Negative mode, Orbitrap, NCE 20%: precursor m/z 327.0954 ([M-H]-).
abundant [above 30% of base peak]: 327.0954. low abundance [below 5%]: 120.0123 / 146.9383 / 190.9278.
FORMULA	C13H20N4O2S2
SMILES	C1CCC(NS(=O)(=O)C2CC2)CN1c1ccnc(SC)n1
